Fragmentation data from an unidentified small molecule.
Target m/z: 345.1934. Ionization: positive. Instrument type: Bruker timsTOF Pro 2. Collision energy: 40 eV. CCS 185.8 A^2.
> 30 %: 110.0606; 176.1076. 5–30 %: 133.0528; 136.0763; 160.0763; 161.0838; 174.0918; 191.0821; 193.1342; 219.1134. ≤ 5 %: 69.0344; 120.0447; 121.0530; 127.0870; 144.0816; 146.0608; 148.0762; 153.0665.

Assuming [M+H]+, subtracting the adduct gives 345.1934 - 1.0073 = 344.1861 Da for the neutral.
Within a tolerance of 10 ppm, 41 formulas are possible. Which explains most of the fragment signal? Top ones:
C11H24N10OS +1.7 ppm, 100%
C18H24N4O3 +3.7 ppm, 100%
C12H25N8O2P +6.7 ppm, 100%
C13H22F2N8O -6.8 ppm, 100%
C11H21FN10O2 +8.2 ppm, 100%
Rather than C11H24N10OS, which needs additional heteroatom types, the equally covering C18H24N4O3 is selected (+3.7 ppm, RDBE 9).
Product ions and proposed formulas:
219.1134 C12H15N2O2+, loss of C6H10N2O
193.1342 C11H17N2O+, loss of C7H8N2O2
191.0821 C10H11N2O2+, loss of C8H14N2O
176.1076 C11H14NO+, loss of C7H11N3O2
174.0918 C11H12NO+, loss of C7H13N3O2
161.0838 C8H9N4+, loss of C10H16O3
160.0763 C10H10NO+, loss of C8H15N3O2
136.0763 C8H10NO+, loss of C10H15N3O2
110.0606 C6H8NO+, loss of C12H17N3O2
Give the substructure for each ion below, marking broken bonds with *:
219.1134 *C(=O)NC1CCN(c2ccccc2OC)C1
193.1342 *NC1CCN(c2ccccc2OC)C1
176.1076 *C1CCN(c2ccccc2OC)C1
174.0918 *C1CCN(c2ccccc2OC)C1
It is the C18H24N4O3 compound drawn as COc1ccccc1N1CCC(NC(=O)NCc2nc(C)c(C)o2)C1.
